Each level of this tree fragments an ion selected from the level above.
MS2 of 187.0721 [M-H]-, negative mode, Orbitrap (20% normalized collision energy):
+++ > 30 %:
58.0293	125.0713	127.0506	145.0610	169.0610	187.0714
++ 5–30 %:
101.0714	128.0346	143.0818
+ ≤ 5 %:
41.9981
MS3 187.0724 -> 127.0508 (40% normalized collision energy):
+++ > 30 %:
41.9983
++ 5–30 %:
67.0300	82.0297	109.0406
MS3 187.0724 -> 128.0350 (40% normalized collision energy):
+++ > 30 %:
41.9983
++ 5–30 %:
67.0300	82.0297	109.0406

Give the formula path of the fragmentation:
C7H11N2O4- -(C2H4O2)-> C5H7N2O2-
C7H11N2O4- -(C2H5NO)-> C5H6NO3-
Formula:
C7H12N2O4
Compound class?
Organic acids and derivatives > Carboxylic acids and derivatives > Amino acids, peptides, and analogues
Biosynthetic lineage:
Amino acids and Peptides / Small peptides / Dipeptides
Assigned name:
N-Acetyl-L-glutamine
Structure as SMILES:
CC(=O)NC(CCC(N)=O)C(=O)O
Which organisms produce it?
Caenorhabditis elegans
